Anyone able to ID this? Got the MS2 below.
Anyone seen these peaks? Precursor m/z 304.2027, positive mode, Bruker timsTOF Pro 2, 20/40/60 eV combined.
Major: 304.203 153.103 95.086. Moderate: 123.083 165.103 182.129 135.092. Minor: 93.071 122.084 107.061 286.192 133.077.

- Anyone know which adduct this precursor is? [M+H]+
- Neutral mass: 303.1947
- What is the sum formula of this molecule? C17H25N3O2
- Ring/double-bond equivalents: 7
- Write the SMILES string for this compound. CC(C(=O)NCC1CCOC1c1nccn1C)=C1CCCC1
- Name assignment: 2-cyclopentylidene-N-{[(2R,3S)-2-(1-methyl-1H-imidazol-2-yl)oxolan-3-yl]methyl}propanamide
